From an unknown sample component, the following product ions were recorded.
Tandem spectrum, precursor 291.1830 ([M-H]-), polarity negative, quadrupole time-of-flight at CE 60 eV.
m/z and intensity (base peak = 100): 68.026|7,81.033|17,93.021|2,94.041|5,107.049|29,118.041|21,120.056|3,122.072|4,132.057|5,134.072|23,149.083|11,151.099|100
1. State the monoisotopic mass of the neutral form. 292.1899
2. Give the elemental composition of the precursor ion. C15H23N4O2-
3. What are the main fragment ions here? 151.099 C7H11N4-; 149.083 C7H9N4-; 134.072 C7H8N3-; 118.041 C6H4N3-; 107.049 C7H7O-; 94.041 C4H4N3-; 81.033 C5H5O-; 68.026 C2H2N3-
4. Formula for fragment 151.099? C7H11N4-
5. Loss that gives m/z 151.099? C8H12O2
6. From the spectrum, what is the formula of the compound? C15H24N4O2
7. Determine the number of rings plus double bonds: 6
8. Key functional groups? amide; alcohol; piperidine
9. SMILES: O=C(CC1(O)CCCCC1)N1CCCCC1c1nc[nH]n1
10. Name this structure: 2-(1-hydroxycyclohexyl)-1-[2-(1H-1,2,4-triazol-3-yl)piperidin-1-yl]ethan-1-one
